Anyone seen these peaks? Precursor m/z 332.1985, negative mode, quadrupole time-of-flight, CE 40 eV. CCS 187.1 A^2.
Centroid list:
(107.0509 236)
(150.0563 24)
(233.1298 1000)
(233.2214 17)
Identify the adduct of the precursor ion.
[M-H]-
What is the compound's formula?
C18H27N3O3
Elucidated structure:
Cc1cccc(C(=O)NC2CCN(C(=O)NC(C)(C)C)CC2)c1O
